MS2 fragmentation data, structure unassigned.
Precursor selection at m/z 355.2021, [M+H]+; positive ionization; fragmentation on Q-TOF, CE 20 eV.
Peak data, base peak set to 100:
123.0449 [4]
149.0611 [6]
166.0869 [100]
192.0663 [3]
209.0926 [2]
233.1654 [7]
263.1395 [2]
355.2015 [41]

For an [M+H]+ ion, the uncharged species has mass 355.2021 - 1.0073 = 354.1948 Da.
Mass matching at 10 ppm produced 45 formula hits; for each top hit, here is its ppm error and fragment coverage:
C14H26N8OS -0.6 ppm, 100%
C21H26N2O3 +1.4 ppm, 100%
C18H27FN2O4 -1.9 ppm, 100%
C16H27ClN6O +3.8 ppm, 100%
Tied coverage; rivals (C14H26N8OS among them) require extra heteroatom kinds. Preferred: C21H26N2O3, +1.4 ppm, RDBE 10.
Fragment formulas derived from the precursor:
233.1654 C14H21N2O+, loss of C7H6O2
166.0869 C9H12NO2+, loss of C12H15NO
149.0611 C9H9O2+, loss of C12H18N2O
123.0449 C7H7O2+, loss of C14H20N2O
Answer: C21H26N2O3, Cc1ccccc1C(C)(C)CNC(=O)N1CCOc2cc(O)ccc2C1
